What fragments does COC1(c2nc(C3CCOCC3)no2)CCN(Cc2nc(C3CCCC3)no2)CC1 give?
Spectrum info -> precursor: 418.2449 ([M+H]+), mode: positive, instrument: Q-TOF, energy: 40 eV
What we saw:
# ProductMz|Intensity|assignment
83.049|7|C5H7O+
85.065|4|C5H9O+
98.060|5|
110.060|10|C6H8NO+
112.075|2|C6H10NO+
122.060|5|C7H8NO+
123.057|5|C6H7N2O+
126.091|20|C7H12NO+
128.107|3|C7H14NO+
136.087|2|C7H10N3+
139.087|8|C7H11N2O+
190.086|3|C11H12NO2+
196.108|9|C9H14N3O2+
220.145|2|C12H18N3O+
248.139|16|C13H18N3O2+
250.155|8|C13H20N3O2+
280.166|100|C14H22N3O3+
CCS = 211.8
